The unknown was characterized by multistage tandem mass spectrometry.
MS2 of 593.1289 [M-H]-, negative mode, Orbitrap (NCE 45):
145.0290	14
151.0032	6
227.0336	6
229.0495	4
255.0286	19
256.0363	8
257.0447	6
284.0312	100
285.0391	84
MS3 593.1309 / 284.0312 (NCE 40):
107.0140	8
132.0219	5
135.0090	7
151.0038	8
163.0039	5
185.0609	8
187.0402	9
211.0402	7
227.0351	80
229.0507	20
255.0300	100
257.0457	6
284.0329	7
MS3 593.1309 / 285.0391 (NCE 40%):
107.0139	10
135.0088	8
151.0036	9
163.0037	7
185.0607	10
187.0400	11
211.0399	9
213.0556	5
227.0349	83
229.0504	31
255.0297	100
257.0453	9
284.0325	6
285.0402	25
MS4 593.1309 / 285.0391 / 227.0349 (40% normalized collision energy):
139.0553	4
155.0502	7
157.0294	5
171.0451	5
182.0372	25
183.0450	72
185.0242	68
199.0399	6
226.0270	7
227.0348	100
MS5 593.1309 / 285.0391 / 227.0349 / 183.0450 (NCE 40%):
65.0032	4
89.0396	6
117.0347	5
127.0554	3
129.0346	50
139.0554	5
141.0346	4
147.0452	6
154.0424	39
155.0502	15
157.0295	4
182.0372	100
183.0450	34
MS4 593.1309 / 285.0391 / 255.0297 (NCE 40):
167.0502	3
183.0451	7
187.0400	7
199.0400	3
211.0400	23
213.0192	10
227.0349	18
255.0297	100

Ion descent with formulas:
C30H25O13-, minus C15H17O7 gives C15H8O6-
C30H25O13-, minus C15H16O7 gives C15H9O6-, minus C2H2O2 gives C13H7O4-, minus CO2 gives C12H7O2-
C30H25O13-, minus C15H16O7 gives C15H9O6-, minus CH2O gives C14H7O5-
{"formula": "C30H26O13", "np_class": "Shikimates and Phenylpropanoids > Flavonoids > Flavonols", "smiles": "Oc1ccc(C=CC(=O)OCC2OC(Oc3c(-c4ccc(O)cc4)oc4cc(O)cc(O)c4c3=O)C(O)C(O)C2O)cc1", "name": "Tiliroside", "reported_from": "Quercus ilex, Phlomoides spectabilis, Pteridium aquilinum, Platanus orientalis and others"}
